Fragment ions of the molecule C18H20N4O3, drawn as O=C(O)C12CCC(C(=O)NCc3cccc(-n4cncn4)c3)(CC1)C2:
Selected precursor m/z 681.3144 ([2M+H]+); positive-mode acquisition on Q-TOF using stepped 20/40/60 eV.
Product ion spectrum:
158.0713  44; 201.0778  28; 295.1559  127; 341.1624  999
Collision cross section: 255.2
